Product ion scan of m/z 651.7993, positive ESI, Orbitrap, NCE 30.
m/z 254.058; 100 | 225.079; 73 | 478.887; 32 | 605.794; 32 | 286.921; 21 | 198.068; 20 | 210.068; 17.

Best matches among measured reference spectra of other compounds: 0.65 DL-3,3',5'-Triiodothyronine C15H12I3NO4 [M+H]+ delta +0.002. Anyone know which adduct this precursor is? [M+H]+. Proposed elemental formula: C15H12I3NO4. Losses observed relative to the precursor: CH2O2 (formic acid (or H2O + CO)) to 605.794. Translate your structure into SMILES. NC(Cc1cc(I)c(Oc2ccc(O)c(I)c2)c(I)c1)C(=O)O. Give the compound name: liothyronine. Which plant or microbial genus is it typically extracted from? Homo.
